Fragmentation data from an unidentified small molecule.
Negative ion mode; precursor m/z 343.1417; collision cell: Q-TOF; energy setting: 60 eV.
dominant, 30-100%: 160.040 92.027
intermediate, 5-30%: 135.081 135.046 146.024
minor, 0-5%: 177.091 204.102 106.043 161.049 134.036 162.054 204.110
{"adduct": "[M-H]-", "formula": "C17H20N4O4", "smiles": "CCCOc1cccc(C(=O)N2Cc3nnc(C)n3CC2C(=O)O)c1", "name": "3-methyl-7-(3-propoxybenzoyl)-5H,6H,7H,8H-[1,2,4]triazolo[4,3-a]pyrazine-6-carboxylic acid"}
